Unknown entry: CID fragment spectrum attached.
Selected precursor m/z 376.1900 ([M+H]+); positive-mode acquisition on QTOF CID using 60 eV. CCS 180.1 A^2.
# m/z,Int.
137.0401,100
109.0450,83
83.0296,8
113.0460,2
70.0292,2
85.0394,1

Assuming [M+H]+, what neutral mass results? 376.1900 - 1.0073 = 375.1827 Da.
Mass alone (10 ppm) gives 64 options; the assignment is C17H22FN7O2, error +2.2 ppm, RDBE 10.
The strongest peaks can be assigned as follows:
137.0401 C8H6FO+, loss of C9H17N7O
109.0450 C7H6F+, loss of C10H17N7O2; fluorobenzyl
Interpreted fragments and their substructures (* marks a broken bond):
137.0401 *C(=O)c1ccc(C)c(F)c1
109.0450 *c1ccc(C)c(F)c1
Name: 4-(3-fluoro-4-methylbenzoyl)-N-[1-(1-methyl-1H-1,2,3,4-tetrazol-5-yl)ethyl]piperazine-1-carboxamide; Formula: C17H22FN7O2; SMILES: Cc1ccc(C(=O)N2CCN(C(=O)NC(C)c3nnnn3C)CC2)cc1F
